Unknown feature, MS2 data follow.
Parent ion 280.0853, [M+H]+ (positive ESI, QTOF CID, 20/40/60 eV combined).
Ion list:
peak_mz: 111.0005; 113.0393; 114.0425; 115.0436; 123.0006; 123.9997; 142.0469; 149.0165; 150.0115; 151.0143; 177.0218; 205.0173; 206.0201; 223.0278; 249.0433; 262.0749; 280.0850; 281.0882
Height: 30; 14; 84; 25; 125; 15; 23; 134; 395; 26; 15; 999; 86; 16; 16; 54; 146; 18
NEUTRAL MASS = 279.0775
NEUTRAL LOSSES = H2O (water) to 262.0749
FORMULA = C13H14ClN3O2
RDBE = 8
GROUPS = amide; alcohol; benzene ring; pyrazole; aryl chloride
SMILES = CN(CCO)C(=O)c1cc(-c2ccccc2Cl)[nH]n1
